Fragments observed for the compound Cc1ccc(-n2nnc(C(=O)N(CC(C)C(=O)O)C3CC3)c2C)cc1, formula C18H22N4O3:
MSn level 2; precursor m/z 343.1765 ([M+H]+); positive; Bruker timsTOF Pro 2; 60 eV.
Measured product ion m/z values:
# mz,relative abundance,assignment
65.0391,4,
77.0387,11,C6H5+
91.0544,100,C7H7+
103.0546,8,
115.0545,30,
117.0697,9,
118.0679,4,
127.0544,5,
128.0521,7,
129.0578,7,
130.0646,5,
132.0811,75,
142.0655,11,
143.0733,52,
144.0809,33,
172.0757,5,
Collision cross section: 183.1
